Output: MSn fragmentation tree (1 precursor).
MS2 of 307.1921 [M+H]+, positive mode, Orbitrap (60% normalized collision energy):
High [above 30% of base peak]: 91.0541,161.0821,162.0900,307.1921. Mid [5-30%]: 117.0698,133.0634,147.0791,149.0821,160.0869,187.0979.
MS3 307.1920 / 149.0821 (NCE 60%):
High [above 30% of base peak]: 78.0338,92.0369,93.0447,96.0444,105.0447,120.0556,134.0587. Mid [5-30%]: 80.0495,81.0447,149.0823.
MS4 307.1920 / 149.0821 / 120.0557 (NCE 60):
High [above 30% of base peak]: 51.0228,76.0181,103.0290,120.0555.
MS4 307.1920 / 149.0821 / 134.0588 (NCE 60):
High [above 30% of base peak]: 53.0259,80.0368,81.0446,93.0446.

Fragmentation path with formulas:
C19H23N4+, minus C12H14 gives C7H9N4+, minus CH3N gives C6H6N3+
C19H23N4+, minus C12H14 gives C7H9N4+, minus CH3 gives C6H6N4+
Identify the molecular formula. C19H22N4. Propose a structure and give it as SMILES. Cn1c(N2CCC(Cc3ccccc3)CC2)nc2cccnc21.
